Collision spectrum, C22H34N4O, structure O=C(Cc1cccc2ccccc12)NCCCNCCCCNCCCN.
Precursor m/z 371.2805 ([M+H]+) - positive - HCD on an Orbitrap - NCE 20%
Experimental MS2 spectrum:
strong (>30%): 129.1382 [C7H17N2+] 297.1966 [C19H25N2O+]
medium (5-30%): 112.1117 [C7H14N+] 226.1227 [C15H16NO+] 371.2811 [C22H35N4O+]
